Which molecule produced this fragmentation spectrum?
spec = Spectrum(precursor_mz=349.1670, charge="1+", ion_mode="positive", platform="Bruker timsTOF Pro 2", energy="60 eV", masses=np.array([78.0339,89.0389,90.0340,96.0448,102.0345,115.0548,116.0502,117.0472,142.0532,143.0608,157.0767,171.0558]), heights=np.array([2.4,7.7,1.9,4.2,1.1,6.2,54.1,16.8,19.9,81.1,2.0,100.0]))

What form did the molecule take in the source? [M+H]+. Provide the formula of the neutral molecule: C20H20N4O2. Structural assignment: O=C(c1ccc(-n2cccn2)cc1)N1CCC(Oc2ccccn2)CC1.
